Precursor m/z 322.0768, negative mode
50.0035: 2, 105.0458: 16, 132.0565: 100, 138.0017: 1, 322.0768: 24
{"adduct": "[M-H]-", "neutral_mass": "323.0841", "formula": "C16H13N5OS", "smiles": "c1ccc2sc(NC(=O)c3ccc4nc(C)cn4n3)nc2c1C", "instrument": "Orbitrap ID-X, MSn scans merged into one pseudo-MS2", "collision_energy": "merged NCE 20/40/45/60"}
